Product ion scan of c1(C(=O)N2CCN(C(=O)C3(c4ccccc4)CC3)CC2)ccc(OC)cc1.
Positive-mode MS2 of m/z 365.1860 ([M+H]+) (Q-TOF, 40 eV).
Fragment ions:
77.039 (5, C6H5+), 91.055 (4, C7H7+), 92.026 (2, C6H4O+), 107.050 (7, C7H7O+), 115.055 (14, C9H7+), 117.071 (58, C9H9+), 135.044 (100, C8H7O2+)
